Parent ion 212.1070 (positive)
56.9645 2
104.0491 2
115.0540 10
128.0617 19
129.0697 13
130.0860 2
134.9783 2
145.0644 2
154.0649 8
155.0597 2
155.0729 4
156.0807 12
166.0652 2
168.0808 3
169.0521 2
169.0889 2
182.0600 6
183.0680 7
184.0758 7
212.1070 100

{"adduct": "[M+H-H2O]+", "neutral_mass": "229.1103", "formula": "C14H15NO2", "fragments": "183.0680 C12H9NO+, 156.0807 C11H10N+, 154.0649 C11H8N+", "smiles": "CCn1cc(-c2ccccc2)c(C(=O)O)c1C", "instrument": "Orbitrap ID-X", "collision_energy": "NCE 20/45/60 merged"}
